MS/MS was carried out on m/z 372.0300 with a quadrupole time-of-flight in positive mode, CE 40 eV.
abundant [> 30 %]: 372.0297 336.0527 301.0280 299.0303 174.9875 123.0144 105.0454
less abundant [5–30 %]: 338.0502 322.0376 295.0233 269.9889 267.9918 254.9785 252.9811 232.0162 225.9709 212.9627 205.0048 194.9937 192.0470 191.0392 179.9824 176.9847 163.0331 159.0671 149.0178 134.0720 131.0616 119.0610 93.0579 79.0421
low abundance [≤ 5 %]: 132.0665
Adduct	[M+H]+
Neutral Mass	371.0219
Candidate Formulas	C14H9ClF3N5S (+2.1 ppm), C22H10FNS2 (-3.1 ppm), C13H11ClFN5O3S (-7.5 ppm), C14H14ClF4NS2 (+9.4 ppm), C14H6F5N5S (-9.9 ppm); 163 CHNOPSFCl formulas within 10 ppm
Formula	C14H9ClF3N5S
Precursor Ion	C14H10ClF3N5S+
Groups	pyridine, trifluoromethyl, aryl chloride
Smiles	c1cnccc1-c1nnc(Sc2ncc(C(F)(F)F)cc2Cl)n1C
